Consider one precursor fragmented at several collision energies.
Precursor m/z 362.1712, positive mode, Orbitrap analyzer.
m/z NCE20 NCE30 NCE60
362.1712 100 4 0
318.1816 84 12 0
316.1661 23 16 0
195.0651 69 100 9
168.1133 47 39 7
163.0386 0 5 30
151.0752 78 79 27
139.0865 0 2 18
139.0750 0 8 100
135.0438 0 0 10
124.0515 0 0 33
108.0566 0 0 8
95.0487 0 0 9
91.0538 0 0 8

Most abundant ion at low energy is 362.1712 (C18H24N3O5+); at high energy it is 139.0750 (C8H11O2+).
Precursor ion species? [M+H]+. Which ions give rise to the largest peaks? 318.1816 C17H24N3O3+; 316.1661 C17H22N3O3+; 195.0651 C10H11O4+; 168.1133 C8H14N3O+; 163.0386 C9H7O3+; 151.0752 C9H11O2+; 139.0865 C7H11N2O+; 139.0750 C8H11O2+. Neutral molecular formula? C18H23N3O5. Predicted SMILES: C(C(=O)O)(c1cc(OC)cc(OC)c1)N1CCCC(c2nc(C)no2)C1.
